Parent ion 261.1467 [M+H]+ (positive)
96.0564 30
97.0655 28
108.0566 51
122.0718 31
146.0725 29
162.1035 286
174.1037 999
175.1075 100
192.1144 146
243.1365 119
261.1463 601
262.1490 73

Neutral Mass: 260.1386
Candidate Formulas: C12H16N6O (+3.3 ppm), C11H21ClN4O (-3.7 ppm), C12H24N2S2 (+5.1 ppm), C17H18F2 (+6.8 ppm), C16H20O3 (-7.0 ppm); 14 CHNOPSFCl formulas within 10 ppm
Formula: C12H16N6O
Precursor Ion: C12H17N6O+
Fragments: 192.1144 C10H14N3O+; 174.1037 C10H12N3+; 162.1035 C9H12N3+
Smiles: OC1(Cn2ccnn2)CCCN(c2ncccn2)C1
Instrument: Bruker timsTOF Pro 2
Collision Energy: 20 eV
Ccs: 151.4
